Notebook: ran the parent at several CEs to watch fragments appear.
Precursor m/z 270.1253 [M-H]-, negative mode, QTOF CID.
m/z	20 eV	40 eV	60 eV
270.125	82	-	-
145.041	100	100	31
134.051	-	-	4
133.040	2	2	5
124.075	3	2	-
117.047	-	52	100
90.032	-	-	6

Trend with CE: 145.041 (C8H5N2O-) dominant early, 117.047 (C7H5N2-) dominant late.
Which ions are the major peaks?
145.041 C8H5N2O-; 117.047 C7H5N2-
Composition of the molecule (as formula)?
C15H17N3O2
Structure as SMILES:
O=C(NCc1ccc2[nH]c(=O)[nH]c2c1)C1CC=CCC1
